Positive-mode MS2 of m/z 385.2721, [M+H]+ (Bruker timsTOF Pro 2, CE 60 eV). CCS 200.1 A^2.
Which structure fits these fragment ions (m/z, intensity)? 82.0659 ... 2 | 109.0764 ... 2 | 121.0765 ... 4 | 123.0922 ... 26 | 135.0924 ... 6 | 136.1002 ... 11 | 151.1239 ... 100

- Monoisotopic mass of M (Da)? 384.2638
- Ion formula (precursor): C21H33N6O+
- Major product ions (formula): 151.1239 C9H15N2+, 136.1002 C8H12N2+, 135.0924 C8H11N2+, 123.0922 C7H11N2+, 121.0765 C7H9N2+
- Looking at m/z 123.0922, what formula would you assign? C7H11N2+
- Precursor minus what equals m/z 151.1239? C12H18N4O
- What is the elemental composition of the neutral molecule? C21H32N6O
- Number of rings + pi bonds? 9
- What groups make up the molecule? tertiary amine, piperidine, pyrazole
- Structural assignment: CCc1nn(C)c(CC)c1CN1CCCC(n2ncc(N3CCC3)cc2=O)C1
